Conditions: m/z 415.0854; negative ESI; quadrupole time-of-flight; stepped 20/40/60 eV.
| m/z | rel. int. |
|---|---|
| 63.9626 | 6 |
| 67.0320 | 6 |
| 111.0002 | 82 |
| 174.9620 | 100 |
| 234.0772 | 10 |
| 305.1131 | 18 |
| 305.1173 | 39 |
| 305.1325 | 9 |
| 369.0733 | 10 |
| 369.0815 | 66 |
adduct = [M+HCOO]-
neutral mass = 370.0866
formula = C15H19ClN4O3S
rdbe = 8
smiles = CN(CC(=O)NCCCn1ccnc1)S(=O)(=O)c1ccc(Cl)cc1
